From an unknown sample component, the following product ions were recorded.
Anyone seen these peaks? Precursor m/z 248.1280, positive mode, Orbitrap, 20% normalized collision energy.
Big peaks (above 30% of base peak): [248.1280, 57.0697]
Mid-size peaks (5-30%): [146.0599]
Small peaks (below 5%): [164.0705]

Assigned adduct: [M+H]+. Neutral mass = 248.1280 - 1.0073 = 247.1207 Da.
Candidate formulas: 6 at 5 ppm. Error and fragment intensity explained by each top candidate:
C14H17NO3 -0.5 ppm, 100%
C9H18ClN5O +3.0 ppm, 85%
C8H18N5O2P +3.7 ppm, 100%
Candidate C14H17NO3 preferred (-0.5 ppm, RDBE 7); candidates such as C8H18N5O2P achieve the same coverage only with more heteroatom kinds.
Fragment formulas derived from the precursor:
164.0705 C9H10NO2+, loss of C5H8O
146.0599 C9H8NO+, loss of C5H10O2
57.0697 C4H9+, loss of C10H9NO3; butyl cation
The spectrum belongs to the C14H17NO3 compound CC(C)(C)C(=O)N1CCc2cc(C(=O)O)ccc21.
